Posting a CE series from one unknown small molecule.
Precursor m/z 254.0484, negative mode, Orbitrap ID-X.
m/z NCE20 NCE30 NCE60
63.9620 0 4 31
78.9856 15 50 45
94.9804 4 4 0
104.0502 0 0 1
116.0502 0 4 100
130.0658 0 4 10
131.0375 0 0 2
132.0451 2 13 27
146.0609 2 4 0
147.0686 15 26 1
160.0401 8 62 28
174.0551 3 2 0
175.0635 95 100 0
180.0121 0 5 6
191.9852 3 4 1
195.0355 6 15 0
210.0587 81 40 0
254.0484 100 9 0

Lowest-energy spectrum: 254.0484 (C11H12NO4S-) on top. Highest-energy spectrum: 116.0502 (C8H6N-) on top.
ADDUCT: [M-H]-
FORMULA: C11H13NO4S
SMILES: OC(=O)c1ccc2c(c1)CC(C)N2S(C)(=O)=O
